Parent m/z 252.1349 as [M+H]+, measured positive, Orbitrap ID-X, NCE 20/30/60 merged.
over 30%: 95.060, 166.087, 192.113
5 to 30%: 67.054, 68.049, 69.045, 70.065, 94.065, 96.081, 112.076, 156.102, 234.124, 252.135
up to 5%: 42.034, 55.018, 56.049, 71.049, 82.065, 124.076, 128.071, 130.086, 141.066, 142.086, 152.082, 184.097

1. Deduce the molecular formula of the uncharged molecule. C12H17N3O3
2. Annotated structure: c1cnn(C(C)C(=O)N2CCCC2CC(=O)O)c1
